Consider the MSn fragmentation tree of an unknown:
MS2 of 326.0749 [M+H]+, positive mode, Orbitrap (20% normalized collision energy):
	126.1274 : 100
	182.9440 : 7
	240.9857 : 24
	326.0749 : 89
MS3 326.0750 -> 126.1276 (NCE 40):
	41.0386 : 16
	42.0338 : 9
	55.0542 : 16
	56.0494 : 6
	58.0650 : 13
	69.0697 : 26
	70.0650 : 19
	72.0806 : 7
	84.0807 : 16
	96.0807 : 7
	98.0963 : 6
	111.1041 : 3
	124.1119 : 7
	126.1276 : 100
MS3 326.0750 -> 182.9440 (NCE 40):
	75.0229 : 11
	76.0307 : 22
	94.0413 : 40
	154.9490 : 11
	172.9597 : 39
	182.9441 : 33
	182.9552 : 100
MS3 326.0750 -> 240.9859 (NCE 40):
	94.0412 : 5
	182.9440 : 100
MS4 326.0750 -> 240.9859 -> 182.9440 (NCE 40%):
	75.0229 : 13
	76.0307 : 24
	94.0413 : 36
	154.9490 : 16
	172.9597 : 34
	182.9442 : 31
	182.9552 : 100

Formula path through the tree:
C15H21BrNO2+ -(C7H5BrO2)-> C8H16N+
C15H21BrNO2+ -(C8H17NO)-> C7H4BrO+
C15H21BrNO2+ -(C5H11N)-> C10H10BrO2+ -(C3H6O)-> C7H4BrO+
FORMULA: C15H20BrNO2
NAME: 1-(piperidin-1-yl)propan-2-yl 2-bromobenzoate
SMILES: CC(CN1CCCCC1)OC(=O)c1ccccc1Br
